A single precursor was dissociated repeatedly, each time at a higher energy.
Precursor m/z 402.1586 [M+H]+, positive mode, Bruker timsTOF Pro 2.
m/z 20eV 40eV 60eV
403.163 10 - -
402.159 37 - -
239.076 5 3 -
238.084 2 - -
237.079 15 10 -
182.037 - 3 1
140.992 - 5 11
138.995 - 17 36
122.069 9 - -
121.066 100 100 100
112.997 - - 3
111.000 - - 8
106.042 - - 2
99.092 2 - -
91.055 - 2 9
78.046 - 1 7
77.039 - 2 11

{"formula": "C21H24ClN3O3", "smiles": "COc1ccc(CNC(=O)CN2CCN(C(=O)c3ccccc3Cl)CC2)cc1"}
